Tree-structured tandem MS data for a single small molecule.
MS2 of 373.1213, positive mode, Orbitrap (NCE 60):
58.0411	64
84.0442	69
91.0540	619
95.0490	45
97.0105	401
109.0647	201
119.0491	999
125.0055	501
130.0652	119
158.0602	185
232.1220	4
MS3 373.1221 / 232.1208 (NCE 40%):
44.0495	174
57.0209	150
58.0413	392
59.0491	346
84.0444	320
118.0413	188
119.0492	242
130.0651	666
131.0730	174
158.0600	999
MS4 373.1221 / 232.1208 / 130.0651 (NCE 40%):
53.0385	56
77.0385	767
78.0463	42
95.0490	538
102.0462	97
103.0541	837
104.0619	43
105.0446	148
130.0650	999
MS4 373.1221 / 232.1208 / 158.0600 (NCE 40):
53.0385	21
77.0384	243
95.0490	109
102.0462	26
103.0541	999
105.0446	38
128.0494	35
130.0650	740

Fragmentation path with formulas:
C19H21N2O4S+, minus C6H5O2S gives C13H16N2O2+, minus C4H8NO2 gives C9H8N+
C19H21N2O4S+, minus C6H5O2S gives C13H16N2O2+, minus C3H8NO gives C10H8NO+
{"adduct": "[M+H]+", "formula": "C19H20N2O4S", "smiles": "COCCNc1oc(-c2ccccc2C)nc1S(=O)(=O)c1ccccc1"}
